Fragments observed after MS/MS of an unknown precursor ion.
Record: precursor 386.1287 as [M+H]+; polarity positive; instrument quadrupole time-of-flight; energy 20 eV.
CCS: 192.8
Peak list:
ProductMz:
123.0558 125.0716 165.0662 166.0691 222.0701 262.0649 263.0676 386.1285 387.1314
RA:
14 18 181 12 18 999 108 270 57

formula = C18H19N5O3S
smiles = COc1ccc(-n2c(C)nnc2SCC(=O)NCc2ncccc2O)cc1
